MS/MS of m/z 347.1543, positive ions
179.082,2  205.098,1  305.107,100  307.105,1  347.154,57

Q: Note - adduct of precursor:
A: [M+H]+
Q: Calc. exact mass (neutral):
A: 346.1463
Q: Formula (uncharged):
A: C17H22N4O2S
Q: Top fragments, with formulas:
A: 305.107 C14H17N4O2S+
Q: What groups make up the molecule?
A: amide, pyridine, thiazole
Q: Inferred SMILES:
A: CC(C)Oc1cccc(C(=O)N2CCCN(c3nccs3)CC2)n1
Q: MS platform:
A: Bruker timsTOF Pro 2
Q: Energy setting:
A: 20 eV
Q: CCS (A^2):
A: 173.6
